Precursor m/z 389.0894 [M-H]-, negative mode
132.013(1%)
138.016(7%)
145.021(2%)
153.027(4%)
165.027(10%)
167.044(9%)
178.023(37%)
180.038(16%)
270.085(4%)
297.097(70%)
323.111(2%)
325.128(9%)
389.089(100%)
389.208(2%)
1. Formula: C18H16F2N4O2S
2. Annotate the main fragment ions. 297.097 C16H11F2N4-; 180.038 C8H4F2N3-; 178.023 C8H2F2N3-
3. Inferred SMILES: S1(=O)(=O)CCCN1c1cccc(CNc2ncnc3cc(F)c(F)cc23)c1
4. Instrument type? Bruker timsTOF Pro 2
5. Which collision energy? stepped 20/40/60 eV
6. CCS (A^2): 184.4
